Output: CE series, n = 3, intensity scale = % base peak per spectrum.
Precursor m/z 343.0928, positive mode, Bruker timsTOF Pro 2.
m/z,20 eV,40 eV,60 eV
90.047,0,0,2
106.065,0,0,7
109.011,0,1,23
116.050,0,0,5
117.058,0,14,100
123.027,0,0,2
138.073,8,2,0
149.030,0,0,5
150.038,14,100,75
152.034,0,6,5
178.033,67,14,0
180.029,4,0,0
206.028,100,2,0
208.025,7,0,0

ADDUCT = [M+H]+
FRAGMENTS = 117.058 C8H7N+; 109.011 C6H5S+
FORMULA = C15H16F2N2O3S
NAME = 4-{2-[3-(2,2-difluoroethoxy)azetidin-1-yl]-2-oxoethyl}-3,4-dihydro-2H-1,4-benzothiazin-3-one
SMILES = O=C(CN1C(=O)CSc2ccccc21)N1CC(OCC(F)F)C1
